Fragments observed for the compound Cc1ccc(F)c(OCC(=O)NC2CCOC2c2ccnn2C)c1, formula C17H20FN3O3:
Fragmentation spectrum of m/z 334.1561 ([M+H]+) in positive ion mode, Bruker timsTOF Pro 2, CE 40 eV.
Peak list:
ABUNDANT [above 30% of base peak]:
151.088 139.062 109.045
LESS ABUNDANT [5-30%]:
150.103 138.068 133.077 111.061 95.061
